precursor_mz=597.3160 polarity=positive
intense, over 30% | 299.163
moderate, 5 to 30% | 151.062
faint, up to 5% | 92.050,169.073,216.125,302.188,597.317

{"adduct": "[2M+H]+", "formula": "C15H18N6O", "fragments": "299.163 C15H19N6O+, 151.062 C6H7N4O+, 92.050 C6H6N+", "groups": "amide, pyridine", "smiles": "O=C(c1nc2n(n1)CCCN2)N(Cc1cccnc1)C1CC1", "instrument": "Bruker timsTOF Pro 2", "collision_energy": "20/40/60 eV combined", "ccs": "230.1"}
